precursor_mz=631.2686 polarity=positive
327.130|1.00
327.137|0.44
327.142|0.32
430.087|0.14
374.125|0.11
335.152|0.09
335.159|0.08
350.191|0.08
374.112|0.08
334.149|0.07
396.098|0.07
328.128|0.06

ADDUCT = [2M+Na]+
FORMULA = C14H19F3N2O2
INSTRUMENT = Bruker timsTOF Pro 2
COLLISION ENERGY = 20 eV
CCS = 239.6
